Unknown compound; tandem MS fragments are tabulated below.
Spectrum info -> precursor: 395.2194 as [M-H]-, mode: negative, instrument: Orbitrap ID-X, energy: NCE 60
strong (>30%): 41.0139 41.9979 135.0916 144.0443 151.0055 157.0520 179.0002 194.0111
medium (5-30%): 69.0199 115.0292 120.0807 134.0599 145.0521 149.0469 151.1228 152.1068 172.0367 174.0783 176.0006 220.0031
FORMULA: C21H28N6O2
SMILES: COc1ccc2[nH]cc(CCNC(=O)CC3(Cn4cnnn4)CCCCC3)c2c1
